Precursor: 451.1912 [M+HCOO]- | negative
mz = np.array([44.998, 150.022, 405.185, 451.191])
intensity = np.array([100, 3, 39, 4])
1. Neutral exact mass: 406.1926
2. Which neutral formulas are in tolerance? C15H29F3N2O7 (+0.8 ppm), C21H30N2O4S (+0.9 ppm), C19H32FO6P (+2.3 ppm), C14H33ClFN4O4P (+4.4 ppm); 56 CHNOPSFCl formulas within 5 ppm
3. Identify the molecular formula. C21H30N2O4S
4. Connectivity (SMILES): O=C(CC1CC2CCC1C2)NCc1ccccc1CS(=O)(=O)N1CCOCC1
5. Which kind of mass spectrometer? Orbitrap ID-X
6. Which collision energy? 15% (normalized)
